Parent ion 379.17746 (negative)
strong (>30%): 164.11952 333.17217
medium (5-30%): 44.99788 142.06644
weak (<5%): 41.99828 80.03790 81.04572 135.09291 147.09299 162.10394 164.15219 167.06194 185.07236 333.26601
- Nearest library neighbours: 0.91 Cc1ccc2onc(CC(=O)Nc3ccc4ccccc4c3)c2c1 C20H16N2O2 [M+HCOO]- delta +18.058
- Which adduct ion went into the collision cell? [M+HCOO]-
- Formula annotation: C20H22N4O
- Substructure-indicative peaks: 41.99828 = cyanate
- Structure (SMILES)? C(=O)(c1ccc(-c2ccccc2)[nH]1)N1CCC(Cc2ncc[nH]2)CC1
- Instrument: Orbitrap ID-X
- Which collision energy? stepped or merged NCE 15/20/60
